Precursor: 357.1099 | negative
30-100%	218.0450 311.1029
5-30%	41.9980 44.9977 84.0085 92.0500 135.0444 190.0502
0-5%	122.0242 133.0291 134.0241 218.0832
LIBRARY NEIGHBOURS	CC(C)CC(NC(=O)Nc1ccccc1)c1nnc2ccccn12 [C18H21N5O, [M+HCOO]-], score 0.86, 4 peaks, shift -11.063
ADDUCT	[M+HCOO]-
FORMULA	C17H16N2O4
SMILES	O=C(NCC(O)c1ccc(-c2ccco2)o1)Nc1ccccc1
INSTRUMENT	Orbitrap ID-X
COLLISION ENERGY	stepped or merged NCE 15/20/60
